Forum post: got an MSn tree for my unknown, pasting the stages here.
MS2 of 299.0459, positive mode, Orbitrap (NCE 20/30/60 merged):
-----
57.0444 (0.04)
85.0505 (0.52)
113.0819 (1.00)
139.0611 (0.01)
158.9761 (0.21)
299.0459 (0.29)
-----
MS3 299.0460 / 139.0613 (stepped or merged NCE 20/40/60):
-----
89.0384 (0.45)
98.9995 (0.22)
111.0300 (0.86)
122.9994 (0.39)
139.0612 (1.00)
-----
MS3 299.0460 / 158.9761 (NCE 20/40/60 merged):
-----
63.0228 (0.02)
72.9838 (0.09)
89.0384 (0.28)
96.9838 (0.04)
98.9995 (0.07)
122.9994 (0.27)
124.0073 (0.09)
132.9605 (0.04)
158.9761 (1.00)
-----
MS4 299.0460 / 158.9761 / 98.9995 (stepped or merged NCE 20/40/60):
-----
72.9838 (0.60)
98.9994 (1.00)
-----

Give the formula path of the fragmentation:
C12H13Cl2N4O+, minus C7H6Cl2 gives C5H7N4O+
C12H13Cl2N4O+, minus C5H8N4O gives C7H5Cl2+, minus C2HCl gives C5H4Cl+
Fragmented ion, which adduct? [M+H]+. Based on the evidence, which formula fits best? C12H12Cl2N4O. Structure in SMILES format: CCn1cnnc1NC(=O)Cc1ccc(Cl)c(Cl)c1.
